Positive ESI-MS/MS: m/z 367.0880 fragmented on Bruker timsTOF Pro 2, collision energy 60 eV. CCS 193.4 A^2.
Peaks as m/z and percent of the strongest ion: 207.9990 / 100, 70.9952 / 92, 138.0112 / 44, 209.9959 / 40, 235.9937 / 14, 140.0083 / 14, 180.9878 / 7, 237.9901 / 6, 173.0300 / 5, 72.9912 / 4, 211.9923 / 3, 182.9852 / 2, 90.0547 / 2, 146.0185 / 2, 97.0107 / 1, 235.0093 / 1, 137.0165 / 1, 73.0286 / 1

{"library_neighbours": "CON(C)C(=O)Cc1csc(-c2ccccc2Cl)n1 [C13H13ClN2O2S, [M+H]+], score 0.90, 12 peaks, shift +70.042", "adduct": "[M+H]+", "candidate_formulas": "C17H19ClN2O3S (+0.6 ppm), C16H24Cl2O3S (-4.4 ppm), C17H13F3N2O4 (-5.5 ppm), C11H17ClFN6O3P (+9.5 ppm); 154 CHNOPSFCl formulas within 10 ppm", "formula": "C17H19ClN2O3S", "fragments": "235.9937 C11H7ClNOS+, 207.9990 C10H7ClNS+, 173.0300 C10H7NS+", "groups": "ester, amide, benzene ring, thiazole, aryl chloride", "smiles": "CC(C)OC(=O)CCNC(=O)Cc1csc(-c2ccc(Cl)cc2)n1", "name": "propan-2-yl 3-{2-[2-(4-chlorophenyl)-1,3-thiazol-4-yl]acetamido}propanoate"}
